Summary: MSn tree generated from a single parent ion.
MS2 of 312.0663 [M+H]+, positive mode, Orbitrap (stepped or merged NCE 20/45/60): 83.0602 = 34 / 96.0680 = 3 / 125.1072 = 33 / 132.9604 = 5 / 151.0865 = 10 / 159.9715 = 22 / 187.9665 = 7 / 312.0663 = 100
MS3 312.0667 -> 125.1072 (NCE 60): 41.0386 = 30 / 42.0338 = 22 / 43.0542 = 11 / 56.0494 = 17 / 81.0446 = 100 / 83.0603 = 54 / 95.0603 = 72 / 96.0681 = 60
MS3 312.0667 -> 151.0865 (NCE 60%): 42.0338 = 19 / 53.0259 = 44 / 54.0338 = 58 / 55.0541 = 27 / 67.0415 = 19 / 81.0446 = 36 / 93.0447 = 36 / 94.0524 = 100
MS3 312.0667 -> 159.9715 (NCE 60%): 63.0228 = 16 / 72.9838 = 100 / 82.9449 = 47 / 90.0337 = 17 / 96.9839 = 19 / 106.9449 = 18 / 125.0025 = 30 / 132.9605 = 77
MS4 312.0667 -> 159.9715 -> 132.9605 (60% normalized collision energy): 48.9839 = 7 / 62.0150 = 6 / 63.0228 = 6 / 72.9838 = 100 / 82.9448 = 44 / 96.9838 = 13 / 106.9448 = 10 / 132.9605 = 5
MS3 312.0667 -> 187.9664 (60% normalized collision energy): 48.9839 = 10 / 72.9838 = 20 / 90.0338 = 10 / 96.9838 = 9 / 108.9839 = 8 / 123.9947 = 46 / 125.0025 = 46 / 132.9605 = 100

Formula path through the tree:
C14H16Cl2N3O+ -(C7H3Cl2NO)-> C7H13N2+
C14H16Cl2N3O+ -(C6H5Cl2N)-> C8H11N2O+
C14H16Cl2N3O+ -(C8H12N2O)-> C6H4Cl2N+ -(CHN)-> C5H3Cl2+
C14H16Cl2N3O+ -(C7H12N2)-> C7H4Cl2NO+
Question: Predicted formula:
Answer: C14H15Cl2N3O
Question: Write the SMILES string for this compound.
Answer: c1ccc(Cl)c(Cl)c1NC(=O)c1cc(CCC)nn1C
